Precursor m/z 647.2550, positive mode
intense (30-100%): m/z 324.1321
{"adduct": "[2M+H]+", "formula": "C16H16F3N3O", "precursor_ion": "C32H33F6N6O2+", "fragments": "324.1321 C16H17F3N3O+", "instrument": "Bruker timsTOF Pro 2", "collision_energy": "stepped 20/40/60 eV", "ccs": "234.3"}
